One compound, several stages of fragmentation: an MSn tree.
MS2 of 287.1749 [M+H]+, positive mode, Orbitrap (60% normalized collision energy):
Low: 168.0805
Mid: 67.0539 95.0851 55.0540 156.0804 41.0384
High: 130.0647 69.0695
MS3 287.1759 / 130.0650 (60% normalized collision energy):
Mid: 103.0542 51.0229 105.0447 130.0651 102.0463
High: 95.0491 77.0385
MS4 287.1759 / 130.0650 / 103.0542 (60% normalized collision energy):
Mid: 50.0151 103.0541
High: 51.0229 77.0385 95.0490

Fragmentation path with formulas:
C17H23N2O2+, minus C8H15NO2 gives C9H8N+, minus CHN gives C8H7+
What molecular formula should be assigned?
C17H22N2O2
What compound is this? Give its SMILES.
CC1(C)CC(NC(=O)Cn2ccc3ccccc32)CCO1
